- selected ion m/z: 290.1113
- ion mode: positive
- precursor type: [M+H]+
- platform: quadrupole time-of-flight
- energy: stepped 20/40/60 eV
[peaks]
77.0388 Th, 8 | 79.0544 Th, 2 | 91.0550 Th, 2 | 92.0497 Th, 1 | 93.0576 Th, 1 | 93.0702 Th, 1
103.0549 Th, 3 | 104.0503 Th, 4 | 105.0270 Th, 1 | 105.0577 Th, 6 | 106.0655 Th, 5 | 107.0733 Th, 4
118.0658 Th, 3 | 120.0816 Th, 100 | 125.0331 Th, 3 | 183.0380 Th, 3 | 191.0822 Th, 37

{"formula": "C12H14F3N3O2", "smiles": "CN(CC(=O)NC(=O)NCC(F)(F)F)c1ccccc1"}
